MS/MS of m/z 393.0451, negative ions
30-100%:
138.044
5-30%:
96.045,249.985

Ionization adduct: [M+HCOO]-
Which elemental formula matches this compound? C16H17BrN2O2
Which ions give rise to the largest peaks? 249.985 C11H9BrNO-, 138.044 C6H6N2O2-, 96.045 C5H6NO-
Rings/DBs: 9
SMILES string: Cc1cc(CC(=O)NC2(c3ccc(Br)cc3)CCC2)no1
MS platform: Bruker timsTOF Pro 2
Collision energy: 40 eV
Collision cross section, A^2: 182.7
